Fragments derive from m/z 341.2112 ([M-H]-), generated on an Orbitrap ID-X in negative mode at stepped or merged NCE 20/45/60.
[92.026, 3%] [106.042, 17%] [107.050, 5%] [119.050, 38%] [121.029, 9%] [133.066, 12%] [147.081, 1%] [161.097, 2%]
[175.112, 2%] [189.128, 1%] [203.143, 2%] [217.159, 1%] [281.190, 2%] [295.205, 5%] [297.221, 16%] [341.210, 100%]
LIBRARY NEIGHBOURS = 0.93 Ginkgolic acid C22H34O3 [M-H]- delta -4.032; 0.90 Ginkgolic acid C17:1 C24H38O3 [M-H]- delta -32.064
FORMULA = C22H30O3
NEUTRAL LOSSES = CO2 (carbon dioxide) to 297.221
CLASS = Benzoic acids and derivatives
NP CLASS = Polyketides; Aromatic polyketides; Catechols with side chains
NAME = 2-Hydroxy-6-pentadeca-8,11,14-trienylbenzoic acid
SMILES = C=CCC=CCC=CCCCCCCCc1cccc(O)c1C(=O)O
MAIN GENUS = Anacardium
